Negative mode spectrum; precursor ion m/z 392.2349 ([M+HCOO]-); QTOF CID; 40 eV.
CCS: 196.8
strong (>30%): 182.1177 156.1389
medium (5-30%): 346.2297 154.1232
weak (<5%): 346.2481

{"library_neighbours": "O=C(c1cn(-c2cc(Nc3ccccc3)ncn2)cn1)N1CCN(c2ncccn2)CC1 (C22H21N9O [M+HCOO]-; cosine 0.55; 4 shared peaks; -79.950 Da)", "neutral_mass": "347.2384", "candidate_formulas": "C17H31F2N3O2 (-5.0 ppm), C18H35FNO2P (-6.5 ppm), C20H33N3S (-8.1 ppm); 15 CHNOPSFCl formulas within 10 ppm", "formula": "C17H31F2N3O2", "fragments": "346.2297 C17H30F2N3O2-, 182.1177 C10H16NO2-, 156.1389 C9H18NO-, 154.1232 C9H16NO-", "smiles": "FC(F)CN1CCC(NC(=O)NC(C)(CO)C2CCCCC2)CC1"}
